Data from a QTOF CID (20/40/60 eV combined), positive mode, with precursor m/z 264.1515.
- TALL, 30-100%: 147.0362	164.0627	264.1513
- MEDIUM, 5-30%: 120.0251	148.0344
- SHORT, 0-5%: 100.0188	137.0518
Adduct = [M+H]+
Formula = C14H18FN3O
Smiles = CC(C)C(CCO)Nc1ncnc2ccc(F)cc12
